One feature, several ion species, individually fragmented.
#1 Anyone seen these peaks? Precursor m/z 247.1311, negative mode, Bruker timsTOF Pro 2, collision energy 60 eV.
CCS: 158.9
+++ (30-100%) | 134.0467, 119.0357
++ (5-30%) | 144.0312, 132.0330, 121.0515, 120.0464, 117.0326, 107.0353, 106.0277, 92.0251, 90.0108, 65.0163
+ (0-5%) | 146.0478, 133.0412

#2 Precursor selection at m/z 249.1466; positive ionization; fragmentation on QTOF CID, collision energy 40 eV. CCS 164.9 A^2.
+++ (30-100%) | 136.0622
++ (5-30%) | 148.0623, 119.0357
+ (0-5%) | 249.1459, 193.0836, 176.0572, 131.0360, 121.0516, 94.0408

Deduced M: 248.1384 from 247.1311 as [M-H]-; 248.1393 from 249.1466 as [M+H]+.
FORMULA	C11H16N6O
FRAGMENTS	from the [M-H]- precursor, 144.0312 C6H2N5-; 134.0467 C5H4N5-; 132.0330 C5H2N5-; 121.0515 C5H5N4-; 119.0357 C5H3N4-
SMILES	n1cn(CC(=O)NC(C)CC)c2ncnc(N)c12
NAME	2-(6-amino-9H-purin-9-yl)-N-(butan-2-yl)acetamide
